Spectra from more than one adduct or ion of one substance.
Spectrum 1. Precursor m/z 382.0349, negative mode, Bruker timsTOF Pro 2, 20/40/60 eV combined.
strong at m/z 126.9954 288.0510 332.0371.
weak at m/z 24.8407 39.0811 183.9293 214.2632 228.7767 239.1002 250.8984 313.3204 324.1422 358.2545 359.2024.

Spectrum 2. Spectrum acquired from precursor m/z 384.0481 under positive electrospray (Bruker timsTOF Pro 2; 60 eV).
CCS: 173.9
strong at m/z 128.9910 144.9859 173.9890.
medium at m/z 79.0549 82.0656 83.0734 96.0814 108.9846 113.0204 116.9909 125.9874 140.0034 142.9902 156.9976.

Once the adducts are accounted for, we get 383.0422 from 382.0349 as [M-H]-; 383.0408 from 384.0481 as [M+H]+.
Q: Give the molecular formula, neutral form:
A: C14H16ClF2NO5S
Q: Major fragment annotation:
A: from the [M-H]- precursor, 332.0371 C13H15ClNO5S-, 288.0510 C12H12F2NO3S-, 126.9954 C6H4ClO-
Q: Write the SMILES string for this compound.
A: O=C(O)CC1CCCN(S(=O)(=O)c2cc(Cl)ccc2OC(F)F)C1
